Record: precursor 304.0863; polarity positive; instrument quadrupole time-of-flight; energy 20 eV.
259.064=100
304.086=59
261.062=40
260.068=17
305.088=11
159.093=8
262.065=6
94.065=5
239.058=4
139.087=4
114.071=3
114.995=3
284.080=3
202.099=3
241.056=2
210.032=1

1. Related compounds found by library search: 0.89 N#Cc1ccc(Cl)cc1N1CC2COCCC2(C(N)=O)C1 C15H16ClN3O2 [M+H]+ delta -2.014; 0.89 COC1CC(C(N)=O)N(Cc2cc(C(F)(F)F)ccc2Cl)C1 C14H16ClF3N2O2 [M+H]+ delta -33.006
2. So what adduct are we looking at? [M+H]+
3. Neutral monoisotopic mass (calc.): 303.0786
4. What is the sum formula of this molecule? C12H15ClFN3O3
5. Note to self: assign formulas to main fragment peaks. 259.064 C11H13ClFN2O2+; 239.058 C11H12ClN2O2+; 159.093 C7H12FN2O+; 114.071 C6H9FN+; 94.065 C6H8N+
6. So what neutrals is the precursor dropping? CH3NO (formamide (or NH3 + CO)) to 259.064
7. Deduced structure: NC(=O)CN1CC(F)CC1CNC(=O)c1ccc(Cl)o1
